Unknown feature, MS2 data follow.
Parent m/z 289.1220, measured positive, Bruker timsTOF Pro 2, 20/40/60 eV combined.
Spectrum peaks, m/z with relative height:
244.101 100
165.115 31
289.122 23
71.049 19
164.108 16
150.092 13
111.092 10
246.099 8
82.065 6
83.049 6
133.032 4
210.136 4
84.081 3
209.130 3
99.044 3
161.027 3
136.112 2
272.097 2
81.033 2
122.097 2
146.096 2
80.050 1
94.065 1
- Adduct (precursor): [M+H]+
- Molecular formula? C12H20N2O4S
- Molecular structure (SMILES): C1(C(=O)N2CCC(C)(C(N)=O)C2)(S(C)(=O)=O)CCC1
- Best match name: 1-(1-methanesulfonylcyclobutanecarbonyl)-3-methylpyrrolidine-3-carboxamide
